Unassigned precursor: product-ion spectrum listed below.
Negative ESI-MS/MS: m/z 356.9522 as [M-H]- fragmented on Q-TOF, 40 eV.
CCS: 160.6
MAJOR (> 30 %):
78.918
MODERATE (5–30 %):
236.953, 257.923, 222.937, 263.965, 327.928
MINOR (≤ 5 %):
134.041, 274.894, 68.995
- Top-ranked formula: C10H10BrF3N2O2S
- Substructure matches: secondary amine; sulfonamide; benzene ring; trifluoromethyl; aryl bromide
- Proposed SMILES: O=S(=O)(NC1CNC1)c1ccc(Br)cc1C(F)(F)F
